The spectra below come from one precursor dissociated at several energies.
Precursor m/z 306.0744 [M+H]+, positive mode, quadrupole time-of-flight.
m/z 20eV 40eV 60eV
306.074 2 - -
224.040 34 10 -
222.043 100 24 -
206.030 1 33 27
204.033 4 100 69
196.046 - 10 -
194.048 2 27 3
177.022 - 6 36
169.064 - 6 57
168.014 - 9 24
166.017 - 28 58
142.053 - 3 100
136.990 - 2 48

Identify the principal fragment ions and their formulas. 222.043 C10H9ClN3O+; 204.033 C10H7ClN3+; 194.048 C9H9ClN3+; 177.022 C9H6ClN2+; 166.017 C7H5ClN3+; 136.990 C6H2ClN2+. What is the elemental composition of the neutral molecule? C13H12ClN5O2. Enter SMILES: Cc1noc(C2CC(O)CN2c2ccc(Cl)c(C#N)n2)n1.
